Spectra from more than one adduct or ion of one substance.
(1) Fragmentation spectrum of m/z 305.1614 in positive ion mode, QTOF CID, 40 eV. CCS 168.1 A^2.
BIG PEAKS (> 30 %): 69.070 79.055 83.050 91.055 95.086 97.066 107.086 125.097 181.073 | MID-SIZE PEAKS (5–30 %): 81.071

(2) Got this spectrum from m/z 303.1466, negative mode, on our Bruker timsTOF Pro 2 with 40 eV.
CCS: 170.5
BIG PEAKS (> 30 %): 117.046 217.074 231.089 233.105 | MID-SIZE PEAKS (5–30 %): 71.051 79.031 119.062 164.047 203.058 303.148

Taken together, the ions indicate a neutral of 304.1541 from 305.1614 as [M+H]+, 304.1539 from 303.1466 as [M-H]-.
Formula: C15H20N4O3
Fragments: from the [M-H]- precursor, 233.105 C11H13N4O2-; 231.089 C11H11N4O2-; 217.074 C10H9N4O2-; 203.058 C9H7N4O2-; 164.047 C7H6N3O2-
Smiles: Cn1c(NC2C3CCOC3C2(C)C)c(C#N)c(=O)n(C)c1=O
